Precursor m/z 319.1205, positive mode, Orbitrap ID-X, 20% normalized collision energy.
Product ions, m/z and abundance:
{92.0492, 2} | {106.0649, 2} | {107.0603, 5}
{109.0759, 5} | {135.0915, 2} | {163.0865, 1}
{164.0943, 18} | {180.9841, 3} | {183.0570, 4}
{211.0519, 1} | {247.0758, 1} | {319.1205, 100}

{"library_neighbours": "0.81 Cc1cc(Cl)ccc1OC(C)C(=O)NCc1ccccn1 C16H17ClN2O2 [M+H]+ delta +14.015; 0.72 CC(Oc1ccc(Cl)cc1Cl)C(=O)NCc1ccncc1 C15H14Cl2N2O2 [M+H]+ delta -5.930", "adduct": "[M+H]+", "formula": "C17H19ClN2O2", "precursor_ion": "C17H20ClN2O2+", "fragments": "183.0570 C10H12ClO+; 164.0943 C9H12N2O+; 109.0759 C6H9N2+; 107.0603 C6H7N2+", "smiles": "Cc1cc(OC(C)C(=O)NCc2cccnc2)cc(C)c1Cl"}
